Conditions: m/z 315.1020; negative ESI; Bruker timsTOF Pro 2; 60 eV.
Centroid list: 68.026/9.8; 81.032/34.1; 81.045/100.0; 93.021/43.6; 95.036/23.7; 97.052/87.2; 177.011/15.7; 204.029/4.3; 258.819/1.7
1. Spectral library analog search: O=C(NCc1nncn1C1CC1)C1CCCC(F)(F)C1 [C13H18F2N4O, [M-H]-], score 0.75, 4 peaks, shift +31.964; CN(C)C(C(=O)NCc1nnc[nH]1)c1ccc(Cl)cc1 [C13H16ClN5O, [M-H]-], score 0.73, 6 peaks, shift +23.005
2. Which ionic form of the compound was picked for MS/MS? [M-H]-
3. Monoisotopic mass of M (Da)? 316.1091
4. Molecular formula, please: C16H17ClN4O
5. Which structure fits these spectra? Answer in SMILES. O=C(NCc1nncn1C1CC1)C1CC1c1cccc(Cl)c1
6. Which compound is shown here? rac-(1R,2R)-2-(3-chlorophenyl)-N-[(4-cyclopropyl-4H-1,2,4-triazol-3-yl)methyl]cyclopropane-1-carboxamide
